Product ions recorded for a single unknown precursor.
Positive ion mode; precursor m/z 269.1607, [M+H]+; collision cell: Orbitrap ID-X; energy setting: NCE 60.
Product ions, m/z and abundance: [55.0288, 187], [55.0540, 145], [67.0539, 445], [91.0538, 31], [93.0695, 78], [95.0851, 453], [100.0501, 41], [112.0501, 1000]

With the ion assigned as [M+H]+, the free molecule has mass 269.1607 - 1.0073 = 268.1534.
We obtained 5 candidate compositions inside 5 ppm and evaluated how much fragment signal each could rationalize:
C10H22F2N4S +0.4 ppm, 52%
C12H20N4O3 -0.4 ppm, 100%
C7H21ClN8O +2.8 ppm, 6%
C9H21FN4O4 -4.7 ppm, 6%
Evidence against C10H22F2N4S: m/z 112.0501 is matched only by C4H6N3O+ from C12H20N4O3.
The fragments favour C12H20N4O3 (-0.4 ppm; RDBE 5).
Key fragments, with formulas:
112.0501 C4H6N3O+, loss of C8H15NO2
100.0501 C3H6N3O+, loss of C9H15NO2
95.0851 C7H11+, loss of C5H10N4O3
93.0695 C7H9+, loss of C5H12N4O3
91.0538 C7H7+, loss of C5H14N4O3
67.0539 C5H7+, loss of C7H14N4O3
55.0540 C4H7+, loss of C8H14N4O3
Suggested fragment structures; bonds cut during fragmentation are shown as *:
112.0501 *Cn1ncn(C)c1=O
100.0501 *n1ncn(C)c1=O
95.0851 *CC1(*)CCCCC1
93.0695 *CC1(*)CCCCC1
Verdict: c1nn(CC(=O)NCC2(O)CCCCC2)c(=O)n1C (formula C12H20N4O3).
